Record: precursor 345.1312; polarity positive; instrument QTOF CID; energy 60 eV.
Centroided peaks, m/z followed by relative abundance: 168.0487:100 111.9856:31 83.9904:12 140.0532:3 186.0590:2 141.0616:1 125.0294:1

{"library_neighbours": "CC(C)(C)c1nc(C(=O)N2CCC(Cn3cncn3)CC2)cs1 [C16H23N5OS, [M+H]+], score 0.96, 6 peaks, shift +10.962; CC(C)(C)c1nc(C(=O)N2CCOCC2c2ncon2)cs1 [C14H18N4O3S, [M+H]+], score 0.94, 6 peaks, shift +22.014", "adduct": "[M+H]+", "neutral_mass": "344.1228", "formula": "C15H24N2O3S2", "fragments": "168.0487 C8H10NOS+; 111.9856 C4H2NOS+; 83.9904 C3H2NS+", "groups": "amide, sulfone, thiazole", "name": "2-tert-butyl-N-(1,1-dioxo-1lambda6-thiolan-3-yl)-N-propyl-1,3-thiazole-4-carboxamide", "smiles": "CCCN(C(=O)c1csc(C(C)(C)C)n1)C1CCS(=O)(=O)C1"}
